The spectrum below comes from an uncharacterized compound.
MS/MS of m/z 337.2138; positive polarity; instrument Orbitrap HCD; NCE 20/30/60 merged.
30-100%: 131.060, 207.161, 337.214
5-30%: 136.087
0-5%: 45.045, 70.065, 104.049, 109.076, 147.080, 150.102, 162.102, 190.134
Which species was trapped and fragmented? [M+H]+
Formula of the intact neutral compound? C19H24N6
Tentative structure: CCc1cc(N2CCC(NCc3ccc4nc[nH]c4c3)CC2)ncn1
